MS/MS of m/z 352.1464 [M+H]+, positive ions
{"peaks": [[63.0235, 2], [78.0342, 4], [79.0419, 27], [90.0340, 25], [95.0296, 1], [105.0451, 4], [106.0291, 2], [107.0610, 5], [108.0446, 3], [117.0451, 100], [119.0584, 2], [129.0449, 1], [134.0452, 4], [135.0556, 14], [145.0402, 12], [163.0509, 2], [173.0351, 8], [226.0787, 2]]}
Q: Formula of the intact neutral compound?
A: C20H18FN3O2
Q: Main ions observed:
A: 117.0451 C7H5N2+, 90.0340 C6H4N+, 79.0419 C5H5N+
Q: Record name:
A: N-cyclopentyl-N-(4-fluorophenyl)-2-(pyridin-3-yl)-1,3-oxazole-4-carboxamide
Q: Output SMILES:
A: O=C(c1coc(-c2cccnc2)n1)N(c1ccc(F)cc1)C1CCCC1
Q: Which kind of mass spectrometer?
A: Bruker timsTOF Pro 2
Q: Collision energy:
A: 60 eV
Q: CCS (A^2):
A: 184.3
